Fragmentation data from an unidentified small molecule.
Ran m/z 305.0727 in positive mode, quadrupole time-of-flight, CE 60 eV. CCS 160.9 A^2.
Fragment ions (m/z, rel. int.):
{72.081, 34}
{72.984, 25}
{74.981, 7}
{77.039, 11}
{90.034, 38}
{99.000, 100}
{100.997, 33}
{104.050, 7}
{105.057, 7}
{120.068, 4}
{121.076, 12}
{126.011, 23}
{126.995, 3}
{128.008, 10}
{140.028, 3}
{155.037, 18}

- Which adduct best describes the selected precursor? [M+H]+
- What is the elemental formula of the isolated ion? C12H18ClN2O3S+
- Which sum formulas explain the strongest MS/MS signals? 126.011 C6H5ClN+, 104.050 C7H6N+, 90.034 C6H4N+, 77.039 C6H5+, 72.081 C4H10N+
- Propose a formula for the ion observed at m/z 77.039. C6H5+
- Neutral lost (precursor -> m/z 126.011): C6H13NO3S
- Neutral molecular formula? C12H17ClN2O3S
- Structural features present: amide; sulfonamide; benzene ring; aryl chloride
- Propose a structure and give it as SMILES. CCN(CC)S(=O)(=O)c1cc(NC(C)=O)ccc1Cl
- Name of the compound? N-[4-chloro-3-(diethylsulfamoyl)phenyl]acetamide
